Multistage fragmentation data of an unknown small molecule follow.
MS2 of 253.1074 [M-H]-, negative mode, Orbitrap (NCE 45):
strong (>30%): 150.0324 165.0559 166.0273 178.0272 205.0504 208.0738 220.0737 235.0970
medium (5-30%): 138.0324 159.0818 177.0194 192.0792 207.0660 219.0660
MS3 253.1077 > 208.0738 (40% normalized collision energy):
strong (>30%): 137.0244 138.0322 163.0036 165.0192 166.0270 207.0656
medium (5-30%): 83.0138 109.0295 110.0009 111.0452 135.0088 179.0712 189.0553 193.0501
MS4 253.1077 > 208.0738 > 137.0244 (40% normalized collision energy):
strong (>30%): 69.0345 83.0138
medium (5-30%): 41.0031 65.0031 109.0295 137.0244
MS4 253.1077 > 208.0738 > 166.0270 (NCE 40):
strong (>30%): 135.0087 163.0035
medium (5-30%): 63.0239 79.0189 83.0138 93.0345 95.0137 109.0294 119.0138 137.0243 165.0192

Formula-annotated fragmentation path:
C13H17O5- -(C2H5O)-> C11H12O4- -(C4H7O)-> C7H5O3-
C13H17O5- -(C2H5O)-> C11H12O4- -(C3H6)-> C8H6O4-
Question: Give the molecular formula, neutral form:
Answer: C13H18O5
Question: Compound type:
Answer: Carbonyl compounds
Question: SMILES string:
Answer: CCCC(=O)c1c(OC)cc(O)c(CCO)c1O
Question: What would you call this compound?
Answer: Phomalone
Question: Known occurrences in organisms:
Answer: Leptosphaeria etheridgei
